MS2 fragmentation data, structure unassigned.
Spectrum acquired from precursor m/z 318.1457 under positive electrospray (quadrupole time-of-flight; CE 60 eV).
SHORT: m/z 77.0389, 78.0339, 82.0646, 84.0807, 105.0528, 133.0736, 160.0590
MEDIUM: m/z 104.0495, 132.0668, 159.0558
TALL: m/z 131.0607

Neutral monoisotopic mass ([M+H]+): 318.1457 - 1.0073 = 317.1384 Da
41 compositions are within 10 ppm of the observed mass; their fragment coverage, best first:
C14H24NO5P -2.5 ppm, 100%
C16H19N3O4 +2.7 ppm, 100%
C14H16FN7O -5.1 ppm, 97%
Tie-break: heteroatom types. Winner C16H19N3O4 (+2.7 ppm, RDBE 9); runner-up C14H24NO5P needs more element kinds.
Observed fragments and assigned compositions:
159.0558 C9H7N2O+, loss of C7H13NO3
131.0607 C8H7N2+, loss of C8H13NO4
Candidate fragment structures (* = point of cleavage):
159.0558 *C(=O)Cc1c[nH]c2ncccc12
131.0607 *Cc1c[nH]c2ncccc12
Final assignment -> 2-(methoxymethyl)-1-(2-{1H-pyrrolo[2,3-b]pyridin-3-yl}acetyl)pyrrolidine-2-carboxylic acid, C16H19N3O4, COCC1(C(=O)O)CCCN1C(=O)Cc1c[nH]c2ncccc12
